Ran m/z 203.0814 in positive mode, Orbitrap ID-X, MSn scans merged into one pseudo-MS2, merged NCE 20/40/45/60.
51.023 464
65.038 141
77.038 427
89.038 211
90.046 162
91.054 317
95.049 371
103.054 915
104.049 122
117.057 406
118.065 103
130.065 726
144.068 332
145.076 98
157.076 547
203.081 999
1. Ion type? [M+H]+
2. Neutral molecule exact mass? 202.0742
3. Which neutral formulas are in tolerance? C11H10N2O2 (-0.5 ppm), C8H14ClF3 (+2.5 ppm), C6H11ClN6 (+3.7 ppm)
4. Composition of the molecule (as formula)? C11H10N2O2
5. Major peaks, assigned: 157.076 C10H9N2+, 144.068 C9H8N2+, 77.038 C6H5+
6. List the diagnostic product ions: 77.038 = phenyl
7. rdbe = 8
8. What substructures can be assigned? carboxylic acid, benzene ring, imidazole
9. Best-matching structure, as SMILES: c1ncn(CC(=O)O)c1-c1ccccc1
